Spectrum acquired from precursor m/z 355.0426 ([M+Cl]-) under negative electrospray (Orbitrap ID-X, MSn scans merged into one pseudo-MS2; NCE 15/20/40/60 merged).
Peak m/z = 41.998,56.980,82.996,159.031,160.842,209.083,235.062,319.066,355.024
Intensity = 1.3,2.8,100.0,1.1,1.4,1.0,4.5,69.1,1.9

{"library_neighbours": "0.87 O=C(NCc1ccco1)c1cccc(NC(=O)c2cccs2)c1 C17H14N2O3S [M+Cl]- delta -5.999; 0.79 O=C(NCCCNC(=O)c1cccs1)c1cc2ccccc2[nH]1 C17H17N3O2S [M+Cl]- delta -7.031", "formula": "C17H12N4OS", "fragments": "319.066 C17H11N4OS-; 235.062 C13H7N4O-; 82.996 C4H3S-", "rdbe": "14", "smiles": "O=C(Nc1ccc2nn(-c3ccccc3)nc2c1)c1cccs1"}
